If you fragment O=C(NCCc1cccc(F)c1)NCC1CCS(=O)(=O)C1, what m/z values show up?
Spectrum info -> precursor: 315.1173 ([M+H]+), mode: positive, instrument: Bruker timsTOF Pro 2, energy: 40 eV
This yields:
major, above 30% of base peak: 133.0321 [C5H9O2S+] | moderate, 5-30%: 103.0542 [C8H7+]; 123.0609 [C8H8F+]; 135.0282; 150.0586 [C5H12NO2S+] | minor, below 5%: 69.0699 [C5H9+]
